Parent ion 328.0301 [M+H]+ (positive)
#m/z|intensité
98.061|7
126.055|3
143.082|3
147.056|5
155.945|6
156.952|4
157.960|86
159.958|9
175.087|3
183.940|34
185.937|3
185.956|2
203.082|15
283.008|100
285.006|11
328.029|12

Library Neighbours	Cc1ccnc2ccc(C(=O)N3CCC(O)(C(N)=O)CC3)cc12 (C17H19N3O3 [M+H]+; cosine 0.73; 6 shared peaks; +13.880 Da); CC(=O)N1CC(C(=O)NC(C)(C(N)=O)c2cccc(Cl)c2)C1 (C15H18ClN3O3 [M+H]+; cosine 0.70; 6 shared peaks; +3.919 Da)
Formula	C12H14BrN3O3
Smiles	NC(=O)C1(O)CCCN(C(=O)c2ccncc2Br)C1
Name	1-(3-bromopyridine-4-carbonyl)-3-hydroxypiperidine-3-carboxamide
Instrument	Bruker timsTOF Pro 2
Collision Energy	40 eV
Ccs	165.0
